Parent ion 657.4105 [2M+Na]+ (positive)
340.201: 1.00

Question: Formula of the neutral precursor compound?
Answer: C18H27N3O2
Question: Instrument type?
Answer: Bruker timsTOF Pro 2
Question: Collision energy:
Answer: 40 eV
Question: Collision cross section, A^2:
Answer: 275.7
